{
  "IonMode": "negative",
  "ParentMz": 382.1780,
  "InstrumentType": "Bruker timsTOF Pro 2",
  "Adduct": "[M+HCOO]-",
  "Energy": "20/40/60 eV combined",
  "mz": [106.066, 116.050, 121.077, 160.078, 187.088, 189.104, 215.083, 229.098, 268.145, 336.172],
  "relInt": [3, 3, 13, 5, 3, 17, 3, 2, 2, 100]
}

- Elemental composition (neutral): C20H23N3O2
- Annotated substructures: amide; aniline nitrogen; benzene ring
- Tentative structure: Cc1ccccc1NCC(=O)NCc1cccc(NC(=O)C2CC2)c1
- Name: N-[3-({2-[(2-methylphenyl)amino]acetamido}methyl)phenyl]cyclopropanecarboxamide
